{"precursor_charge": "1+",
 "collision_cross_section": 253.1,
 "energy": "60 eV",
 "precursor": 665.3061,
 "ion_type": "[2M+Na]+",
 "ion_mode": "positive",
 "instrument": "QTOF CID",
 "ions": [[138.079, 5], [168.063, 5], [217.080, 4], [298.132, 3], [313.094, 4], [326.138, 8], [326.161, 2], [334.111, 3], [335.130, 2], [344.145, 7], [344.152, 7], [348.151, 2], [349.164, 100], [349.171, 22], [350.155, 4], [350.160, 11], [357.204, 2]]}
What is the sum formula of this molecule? C17H23NO5. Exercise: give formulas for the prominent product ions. 168.063 C6H11NNaO3+. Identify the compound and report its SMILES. CC(C)Oc1ccccc1CC(=O)N1CCC(O)(C(=O)O)CC1.
